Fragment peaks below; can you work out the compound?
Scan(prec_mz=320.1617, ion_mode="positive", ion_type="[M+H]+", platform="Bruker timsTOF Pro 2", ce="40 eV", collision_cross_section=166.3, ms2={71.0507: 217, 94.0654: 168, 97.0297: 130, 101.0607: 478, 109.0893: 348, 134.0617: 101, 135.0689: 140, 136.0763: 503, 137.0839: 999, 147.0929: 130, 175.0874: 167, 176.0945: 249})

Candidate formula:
C16H21N3O4
Suggested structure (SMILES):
N(C)(C)c1cccc(OCc2nnc(C3(OC)CCOC3)o2)c1
